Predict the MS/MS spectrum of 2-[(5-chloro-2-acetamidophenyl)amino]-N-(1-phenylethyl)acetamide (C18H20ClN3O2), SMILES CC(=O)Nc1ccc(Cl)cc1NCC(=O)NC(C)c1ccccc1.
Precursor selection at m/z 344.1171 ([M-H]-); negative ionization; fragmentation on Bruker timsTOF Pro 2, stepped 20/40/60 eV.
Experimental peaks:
[151.0067,30] "C7H4ClN2-"; [179.0378,23] "C9H8ClN2-"; [181.0175,34] "C8H6ClN2O-"; [302.1071,100] "C16H17ClN3O-"; [326.1081,19] "C18H17ClN3O-"; [344.1182,55] "C18H19ClN3O2-"
Ion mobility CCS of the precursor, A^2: 177.9
